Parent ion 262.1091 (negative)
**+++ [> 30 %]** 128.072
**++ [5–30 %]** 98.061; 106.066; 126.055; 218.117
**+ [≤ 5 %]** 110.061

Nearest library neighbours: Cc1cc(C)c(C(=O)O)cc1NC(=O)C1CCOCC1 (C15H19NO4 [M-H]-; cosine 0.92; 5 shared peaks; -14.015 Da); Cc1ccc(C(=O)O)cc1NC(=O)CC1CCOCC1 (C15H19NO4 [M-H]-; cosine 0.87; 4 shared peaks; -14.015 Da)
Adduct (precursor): [M-H]-
Which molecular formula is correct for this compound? C14H17NO4
Compound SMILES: Cc1ccc(C(=O)O)cc1NC(=O)CC1CCOC1
Instrument: Bruker timsTOF Pro 2
Collision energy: 40 eV
CCS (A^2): 168.5
